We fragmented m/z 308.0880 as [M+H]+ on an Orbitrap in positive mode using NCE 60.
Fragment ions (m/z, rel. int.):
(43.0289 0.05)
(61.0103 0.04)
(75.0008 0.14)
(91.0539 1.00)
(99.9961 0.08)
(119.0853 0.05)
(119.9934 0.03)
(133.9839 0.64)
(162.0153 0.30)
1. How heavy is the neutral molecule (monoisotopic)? 307.0813
2. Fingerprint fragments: 91.0539 = benzyl/tropylium
3. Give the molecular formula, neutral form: C14H17N3OS2
4. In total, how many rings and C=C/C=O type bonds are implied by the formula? 8
5. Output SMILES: CCSc1nnc(NC(=O)C(CC)c2ccccc2)s1
